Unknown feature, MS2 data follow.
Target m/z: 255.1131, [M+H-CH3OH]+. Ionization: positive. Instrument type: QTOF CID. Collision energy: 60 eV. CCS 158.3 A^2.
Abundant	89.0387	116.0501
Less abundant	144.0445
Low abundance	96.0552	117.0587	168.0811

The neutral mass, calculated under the [M+H-CH3OH]+ assumption, is 255.1131 + 31.0189 = 286.1320 Da.
For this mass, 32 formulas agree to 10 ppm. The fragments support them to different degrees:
C7H20FN6O3P +0.6 ppm, 100%
C16H18N2O3 +1.0 ppm, 100%
C10H19N6O2P +4.6 ppm, 100%
C9H15FN8O2 +6.4 ppm, 100%
Equal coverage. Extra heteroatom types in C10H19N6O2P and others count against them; C16H18N2O3 stands (+1.0 ppm, RDBE 9).
Given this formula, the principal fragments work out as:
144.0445 C9H6NO+, loss of C6H9NO
116.0501 C8H6N+, loss of C7H9NO2
Substructure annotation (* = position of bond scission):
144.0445 *C(=O)c1cccc2cc[nH]c12
116.0501 *c1cccc2cc[nH]c12
Identified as c1cc2cccc(C(=O)NC3(C(=O)OC)CCCC3)c2[nH]1 (molecular formula C16H18N2O3).
